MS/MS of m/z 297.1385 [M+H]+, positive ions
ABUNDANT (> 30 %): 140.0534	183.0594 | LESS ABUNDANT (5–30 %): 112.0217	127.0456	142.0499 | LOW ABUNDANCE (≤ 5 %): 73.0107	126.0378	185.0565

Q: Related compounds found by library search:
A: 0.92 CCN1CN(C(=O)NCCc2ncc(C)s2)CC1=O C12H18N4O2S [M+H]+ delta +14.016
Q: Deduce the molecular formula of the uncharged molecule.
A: C13H20N4O2S
Q: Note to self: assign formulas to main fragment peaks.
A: 183.0594 C8H11N2OS+; 140.0534 C7H10NS+; 127.0456 C6H9NS+; 126.0378 C6H8NS+; 112.0217 C5H6NS+
Q: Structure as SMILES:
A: CCN1CN(C(=O)NCC(C)c2nc(C)cs2)CC1=O
Q: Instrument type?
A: Bruker timsTOF Pro 2
Q: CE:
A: 40 eV
Q: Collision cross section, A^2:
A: 172.2
